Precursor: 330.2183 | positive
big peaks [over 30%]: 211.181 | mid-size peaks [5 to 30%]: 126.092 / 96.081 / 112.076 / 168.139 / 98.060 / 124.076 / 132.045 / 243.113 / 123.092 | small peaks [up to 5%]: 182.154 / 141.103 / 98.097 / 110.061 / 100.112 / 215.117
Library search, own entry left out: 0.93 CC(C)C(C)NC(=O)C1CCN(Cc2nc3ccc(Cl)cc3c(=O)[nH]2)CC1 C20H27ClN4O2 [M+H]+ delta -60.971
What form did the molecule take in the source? [M+H]+
Provide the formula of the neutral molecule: C19H27N3O2
Annotated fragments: 211.181 C12H23N2O+; 168.139 C10H18NO+; 126.092 C7H12NO+; 112.076 C6H10NO+; 96.081 C6H10N+
Structure, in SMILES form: CC(C)C(C)NC(=O)C1CCN(Cc2nc3ccccc3o2)CC1
Identify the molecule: 1-[(1,3-benzoxazol-2-yl)methyl]-N-(3-methylbutan-2-yl)piperidine-4-carboxamide
Instrument: Bruker timsTOF Pro 2
Collision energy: 40 eV
Collision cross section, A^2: 186.1
